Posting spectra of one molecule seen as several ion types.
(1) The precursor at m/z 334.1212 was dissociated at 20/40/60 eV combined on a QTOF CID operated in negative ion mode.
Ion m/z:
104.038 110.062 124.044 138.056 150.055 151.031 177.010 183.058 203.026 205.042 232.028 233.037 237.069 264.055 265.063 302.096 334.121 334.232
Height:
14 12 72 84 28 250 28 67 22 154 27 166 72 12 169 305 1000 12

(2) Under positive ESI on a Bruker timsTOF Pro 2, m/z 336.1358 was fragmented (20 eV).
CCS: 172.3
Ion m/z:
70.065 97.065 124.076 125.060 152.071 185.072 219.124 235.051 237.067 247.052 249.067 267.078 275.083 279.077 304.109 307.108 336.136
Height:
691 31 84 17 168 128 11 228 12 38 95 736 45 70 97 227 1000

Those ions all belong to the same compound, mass 335.1285 from 334.1212 as [M-H]-, 335.1285 from 336.1358 as [M+H]+.
formula	C16H18FN3O4
fragments	from the [M+H]+ precursor, 307.108 C15H16FN2O4+, 267.078 C12H12FN2O4+, 235.051 C11H8FN2O3+, 152.071 C8H10NO2+, 70.065 C4H8N+
smiles	COC(=O)Nc1cc(NC(=O)C2CC(=O)N(C3CC3)C2)ccc1F
name	methyl N-[5-(1-cyclopropyl-5-oxopyrrolidine-3-amido)-2-fluorophenyl]carbamate
